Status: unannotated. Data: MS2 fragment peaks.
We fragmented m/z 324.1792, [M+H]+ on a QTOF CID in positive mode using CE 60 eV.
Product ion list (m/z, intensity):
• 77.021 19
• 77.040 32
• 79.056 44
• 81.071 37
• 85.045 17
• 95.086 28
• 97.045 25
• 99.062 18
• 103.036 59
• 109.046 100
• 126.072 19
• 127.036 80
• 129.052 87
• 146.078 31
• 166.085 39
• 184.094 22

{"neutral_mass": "323.1708", "precursor_ion": "C15H25F3NO3+", "fragments": "129.052 C4H8F3O+; 127.036 C4H6F3O+; 109.046 C4H7F2O+", "formula": "C15H24F3NO3", "rdbe": "3", "groups": "amide; alcohol; trifluoromethyl", "smiles": "O=C(CC1CCCCC1O)N1CCCC(O)(C(F)(F)F)CC1"}
